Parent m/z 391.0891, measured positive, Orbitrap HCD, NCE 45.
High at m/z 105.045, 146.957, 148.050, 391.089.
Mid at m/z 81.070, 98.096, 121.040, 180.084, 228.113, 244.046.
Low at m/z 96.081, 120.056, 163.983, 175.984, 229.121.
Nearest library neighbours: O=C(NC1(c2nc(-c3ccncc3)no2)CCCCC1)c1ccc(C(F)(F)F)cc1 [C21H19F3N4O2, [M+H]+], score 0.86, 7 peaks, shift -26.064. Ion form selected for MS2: [M+H]+. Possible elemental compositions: C17H18N4O3S2 (-0.5 ppm), C11H17F3N4O6S (-0.7 ppm), C10H20F5N2O4PS (+4.3 ppm), C14H16F6N2O2S (-4.7 ppm); 97 CHNOPSFCl formulas within 5 ppm. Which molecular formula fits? C17H18N4O3S2. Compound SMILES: O=S(=O)(NC1(c2nc(-c3cccnc3)no2)CCCCC1)c1cccs1.
